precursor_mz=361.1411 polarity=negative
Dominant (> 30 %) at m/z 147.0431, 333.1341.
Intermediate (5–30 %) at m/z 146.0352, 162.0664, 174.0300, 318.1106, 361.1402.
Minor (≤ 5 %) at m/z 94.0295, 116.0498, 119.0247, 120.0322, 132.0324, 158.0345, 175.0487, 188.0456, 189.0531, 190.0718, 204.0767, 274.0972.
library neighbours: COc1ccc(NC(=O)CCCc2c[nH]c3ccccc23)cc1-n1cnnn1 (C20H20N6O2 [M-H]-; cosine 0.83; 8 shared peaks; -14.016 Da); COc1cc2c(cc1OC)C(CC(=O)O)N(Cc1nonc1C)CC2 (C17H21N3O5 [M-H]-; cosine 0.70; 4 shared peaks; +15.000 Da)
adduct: [M-H]-
candidate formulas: C19H26N2OS2 (-0.8 ppm), C11H19F5N6O2 (-1.6 ppm), C19H18N6O2 (-2.1 ppm), C21H27ClOS (+3.5 ppm); 46 CHNOPSFCl formulas within 5 ppm
formula: C19H18N6O2
rdbe: 14
smiles: COc1ccc(NC(=O)CCc2c[nH]c3ccccc23)cc1-n1cnnn1
instrument: Orbitrap ID-X, MSn scans merged into one pseudo-MS2
collision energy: merged NCE 15/20/40/60
